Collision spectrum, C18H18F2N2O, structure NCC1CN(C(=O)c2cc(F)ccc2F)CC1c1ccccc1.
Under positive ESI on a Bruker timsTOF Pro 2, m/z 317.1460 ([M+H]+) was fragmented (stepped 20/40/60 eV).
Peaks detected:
Strong [30-100%] | 113.020 [C6H3F2+], 141.015 [C7H3F2O+], 317.146 [C18H19F2N2O+]
Medium [5-30%] | 91.055, 131.086 [C10H11+], 143.086 [C11H11+], 300.120 [C18H16F2NO+]
Weak [0-5%] | 128.063 [C10H8+], 158.042 [C7H6F2NO+], 160.112 [C11H14N+], 170.042 [C8H6F2NO+], 288.120 [C17H16F2NO+]
